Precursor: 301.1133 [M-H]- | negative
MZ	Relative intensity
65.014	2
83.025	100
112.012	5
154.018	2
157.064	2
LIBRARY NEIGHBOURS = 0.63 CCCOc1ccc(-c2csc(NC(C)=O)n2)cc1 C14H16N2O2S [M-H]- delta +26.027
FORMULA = C15H18N4OS
PRECURSOR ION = C15H17N4OS-
SMILES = CC(=O)Nc1nc(CN2CCCC2c2cccnc2)cs1
NAME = N-(4-{[2-(pyridin-3-yl)pyrrolidin-1-yl]methyl}-1,3-thiazol-2-yl)acetamide
INSTRUMENT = Bruker timsTOF Pro 2
COLLISION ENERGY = 60 eV
CCS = 175.2
